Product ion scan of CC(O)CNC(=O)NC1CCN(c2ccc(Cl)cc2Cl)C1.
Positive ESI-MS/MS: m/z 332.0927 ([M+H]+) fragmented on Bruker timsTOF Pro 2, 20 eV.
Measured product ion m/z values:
# over 30%
332.093 [C14H20Cl2N3O2+] / 257.025 [C11H11Cl2N2O+] / 231.046 [C10H13Cl2N2+]
# 5 to 30%
214.019 [C10H10Cl2N+]
# up to 5%
76.076 [C3H10NO+]
